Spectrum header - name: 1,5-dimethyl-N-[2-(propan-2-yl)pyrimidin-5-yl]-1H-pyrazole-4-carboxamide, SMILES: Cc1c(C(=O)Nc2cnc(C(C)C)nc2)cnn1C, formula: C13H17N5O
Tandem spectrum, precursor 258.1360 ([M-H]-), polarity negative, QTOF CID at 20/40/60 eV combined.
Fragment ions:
[
93.0459 [0.02] C5H5N2-
95.0620 [0.46] C5H7N2-
120.0567 [0.24] C6H6N3-
121.0646 [0.36]
136.0883 [0.65] C7H10N3-
258.1359 [1.00] C13H16N5O-
]
